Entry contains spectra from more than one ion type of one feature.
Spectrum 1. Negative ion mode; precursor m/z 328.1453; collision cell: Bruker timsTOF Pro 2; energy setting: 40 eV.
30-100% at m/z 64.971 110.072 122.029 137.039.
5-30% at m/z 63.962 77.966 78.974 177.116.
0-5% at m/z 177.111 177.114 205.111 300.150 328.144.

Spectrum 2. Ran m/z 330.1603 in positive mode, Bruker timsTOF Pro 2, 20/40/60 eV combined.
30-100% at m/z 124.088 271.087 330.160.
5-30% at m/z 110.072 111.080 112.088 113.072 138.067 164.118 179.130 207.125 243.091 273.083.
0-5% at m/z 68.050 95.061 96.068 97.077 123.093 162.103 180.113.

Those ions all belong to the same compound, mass 329.1526 from 328.1453 as [M-H]-; 329.1530 from 330.1603 as [M+H]+.
FORMULA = C13H23N5O3S
FRAGMENTS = from the [M-H]- precursor, 122.029 C3H8NO2S-, 110.072 C5H8N3-, 78.974 HNO2S-, 64.971 HO2S-, 63.962 O2S-
SMILES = CCN(C)S(=O)(=O)NC1CCCN(c2cc(C)nn2C)C1=O
